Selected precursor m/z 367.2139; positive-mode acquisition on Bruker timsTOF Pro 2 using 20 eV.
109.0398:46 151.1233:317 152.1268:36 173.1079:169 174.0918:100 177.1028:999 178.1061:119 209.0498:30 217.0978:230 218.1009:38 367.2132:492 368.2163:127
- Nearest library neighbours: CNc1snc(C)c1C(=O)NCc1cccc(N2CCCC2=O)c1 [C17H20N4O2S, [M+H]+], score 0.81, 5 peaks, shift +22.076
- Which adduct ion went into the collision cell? [M+H]+
- Exact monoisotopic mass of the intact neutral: 366.2056
- What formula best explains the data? C21H26N4O2
- Determine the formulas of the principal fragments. 217.0978 C12H13N2O2+; 177.1028 C10H13N2O+; 174.0918 C11H12NO+; 173.1079 C11H13N2+; 151.1233 C9H15N2+; 109.0398 C5H5N2O+
- Enter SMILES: Cc1c(C(=O)NCCN2CCc3ccccc3C2=O)cnn1C1CCCC1
